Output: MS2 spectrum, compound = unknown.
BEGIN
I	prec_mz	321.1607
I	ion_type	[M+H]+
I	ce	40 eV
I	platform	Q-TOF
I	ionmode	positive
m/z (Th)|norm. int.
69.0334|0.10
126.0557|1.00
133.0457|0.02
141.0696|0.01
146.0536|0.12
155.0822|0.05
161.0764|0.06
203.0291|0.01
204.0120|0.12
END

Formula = C17H21FN2O3
Smiles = CNC(=O)C1(C(=O)NCC2CCOC2c2ccc(F)cc2)CC1
